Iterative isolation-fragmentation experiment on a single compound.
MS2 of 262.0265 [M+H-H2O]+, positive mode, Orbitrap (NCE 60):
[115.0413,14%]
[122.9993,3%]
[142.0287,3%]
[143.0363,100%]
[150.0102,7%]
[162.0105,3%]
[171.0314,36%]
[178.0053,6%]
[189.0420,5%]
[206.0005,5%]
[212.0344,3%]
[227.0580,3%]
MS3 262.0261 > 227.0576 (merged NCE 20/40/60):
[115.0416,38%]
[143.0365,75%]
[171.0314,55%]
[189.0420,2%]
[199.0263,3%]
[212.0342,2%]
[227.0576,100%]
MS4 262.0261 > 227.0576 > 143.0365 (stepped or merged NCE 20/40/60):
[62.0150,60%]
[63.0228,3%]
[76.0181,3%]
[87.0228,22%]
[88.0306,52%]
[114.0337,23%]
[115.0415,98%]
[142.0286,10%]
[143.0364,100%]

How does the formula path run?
C13H9ClNO3+ -(Cl)-> C13H9NO3+
State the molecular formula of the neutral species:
C13H10ClNO4
Predicted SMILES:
O=C(O)c1c[nH]cc1-c1cc(Cl)c2c(c1)OCCO2
